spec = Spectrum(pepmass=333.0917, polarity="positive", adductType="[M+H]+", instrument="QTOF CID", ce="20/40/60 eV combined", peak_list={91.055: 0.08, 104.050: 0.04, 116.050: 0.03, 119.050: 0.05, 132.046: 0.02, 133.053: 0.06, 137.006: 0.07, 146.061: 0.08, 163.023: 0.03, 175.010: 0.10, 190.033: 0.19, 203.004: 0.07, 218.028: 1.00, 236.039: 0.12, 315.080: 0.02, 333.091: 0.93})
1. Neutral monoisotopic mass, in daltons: 332.0831
2. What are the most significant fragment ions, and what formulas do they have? 218.028 C11H8NO2S+, 203.004 C10H5NO2S+, 190.033 C10H8NOS+, 175.010 C9H5NOS+, 91.055 C7H7+
3. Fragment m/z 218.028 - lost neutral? C5H9NO2
4. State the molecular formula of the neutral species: C16H16N2O4S
5. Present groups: carboxylic acid, amide, methoxy, benzene ring, pyrrolidine, thiazole
6. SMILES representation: c1(C(=O)N2CCC(C(=O)O)C2)csc(-c2ccccc2OC)n1
